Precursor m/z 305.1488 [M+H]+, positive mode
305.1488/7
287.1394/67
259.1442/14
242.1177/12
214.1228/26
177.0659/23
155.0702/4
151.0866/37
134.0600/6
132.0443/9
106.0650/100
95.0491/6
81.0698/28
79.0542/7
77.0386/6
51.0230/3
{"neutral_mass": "304.1423", "formula": "C16H20N2O4", "fragments": "287.1394 C16H19N2O3+; 214.1228 C14H16NO+; 151.0866 C8H11N2O+; 106.0650 C7H8N+; 81.0698 C6H9+", "rdbe": "8", "smiles": "NC(=O)Cc1ccc(NC(=O)C2CCCC(C(=O)O)C2)cc1", "instrument": "Orbitrap ID-X, MSn scans merged into one pseudo-MS2", "collision_energy": "stepped or merged NCE 15/20/40/60"}
